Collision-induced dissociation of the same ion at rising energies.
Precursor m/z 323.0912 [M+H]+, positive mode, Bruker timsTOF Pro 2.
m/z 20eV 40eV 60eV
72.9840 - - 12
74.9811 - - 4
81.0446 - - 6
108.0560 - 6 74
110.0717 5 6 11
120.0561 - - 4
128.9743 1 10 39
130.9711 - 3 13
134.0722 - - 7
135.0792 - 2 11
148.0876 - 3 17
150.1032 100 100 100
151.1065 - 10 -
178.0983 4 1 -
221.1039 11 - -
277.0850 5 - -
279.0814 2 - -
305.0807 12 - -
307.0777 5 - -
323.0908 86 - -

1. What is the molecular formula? C14H15ClN4O3
2. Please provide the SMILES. Cn1ccc(N2CCCC(NC(=O)c3ccc(Cl)o3)C2=O)n1
3. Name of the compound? 5-chloro-N-[1-(1-methyl-1H-pyrazol-3-yl)-2-oxopiperidin-3-yl]furan-2-carboxamide
